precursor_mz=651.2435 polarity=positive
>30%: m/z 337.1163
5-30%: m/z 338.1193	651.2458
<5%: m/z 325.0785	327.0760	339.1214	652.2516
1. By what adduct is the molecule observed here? [2M+Na]+
2. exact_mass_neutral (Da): 314.1267
3. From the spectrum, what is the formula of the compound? C17H18N2O4
4. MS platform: Bruker timsTOF Pro 2
5. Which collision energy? 20 eV
6. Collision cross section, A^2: 247.1
